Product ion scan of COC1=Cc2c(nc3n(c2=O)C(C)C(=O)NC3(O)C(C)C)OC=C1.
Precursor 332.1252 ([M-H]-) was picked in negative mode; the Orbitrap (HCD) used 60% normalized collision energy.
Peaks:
# ProductMz, I(rel)
41.9981, 47
176.0223, 100
187.0509, 31
203.0458, 37
215.0457, 45
230.0326, 19
231.0402, 18
246.0515, 16
